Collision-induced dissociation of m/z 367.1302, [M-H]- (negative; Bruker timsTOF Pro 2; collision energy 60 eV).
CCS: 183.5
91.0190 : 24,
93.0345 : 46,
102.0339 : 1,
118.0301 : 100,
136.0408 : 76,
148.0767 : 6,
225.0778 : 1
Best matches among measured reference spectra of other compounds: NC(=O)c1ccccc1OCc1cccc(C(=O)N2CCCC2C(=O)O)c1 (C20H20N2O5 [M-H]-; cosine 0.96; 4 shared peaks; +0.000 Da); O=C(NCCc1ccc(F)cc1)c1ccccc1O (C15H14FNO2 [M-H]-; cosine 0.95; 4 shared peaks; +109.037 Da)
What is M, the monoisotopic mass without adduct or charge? 368.1372
Best-fit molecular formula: C20H20N2O5
Major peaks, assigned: 148.0767 C9H10NO-, 136.0408 C7H6NO2-, 118.0301 C7H4NO-, 93.0345 C6H5O-, 91.0190 C6H3O-
Identify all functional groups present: carboxylic acid; amide; benzene ring
Structure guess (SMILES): O=C(N)c1ccccc1OCc1cccc(C(=O)N(CC(=O)O)C2CC2)c1
